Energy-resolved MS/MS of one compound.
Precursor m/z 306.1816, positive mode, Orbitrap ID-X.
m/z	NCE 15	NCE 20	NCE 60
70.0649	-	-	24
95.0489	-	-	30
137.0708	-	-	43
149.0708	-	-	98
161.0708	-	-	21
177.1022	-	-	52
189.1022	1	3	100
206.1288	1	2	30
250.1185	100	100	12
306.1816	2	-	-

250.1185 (C12H16N3O3+) is most intense at low collision energy but is overtaken by 189.1022 (C11H13N2O+) at high collision energy.
1. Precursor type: [M+H]+
2. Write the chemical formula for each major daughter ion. 250.1185 C12H16N3O3+, 206.1288 C11H16N3O+, 189.1022 C11H13N2O+, 177.1022 C10H13N2O+, 161.0708 C9H9N2O+, 149.0708 C8H9N2O+, 137.0708 C7H9N2O+, 70.0649 C4H8N+
3. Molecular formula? C16H23N3O3
4. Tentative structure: CC(C)(C)OC(=O)N1CC(Cn2nc3c(cc2=O)CCC3)C1
